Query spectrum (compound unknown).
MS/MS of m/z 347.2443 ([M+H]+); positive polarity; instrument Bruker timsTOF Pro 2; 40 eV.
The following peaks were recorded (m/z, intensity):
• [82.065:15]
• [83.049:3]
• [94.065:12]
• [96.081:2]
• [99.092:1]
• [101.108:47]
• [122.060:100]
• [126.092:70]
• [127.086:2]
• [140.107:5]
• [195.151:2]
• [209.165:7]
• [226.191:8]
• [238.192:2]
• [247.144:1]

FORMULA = C19H30N4O2
SMILES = Cc1ccc(O)c(CN2CCC(CC(=O)N3CCN(C)CC3)CC2)n1
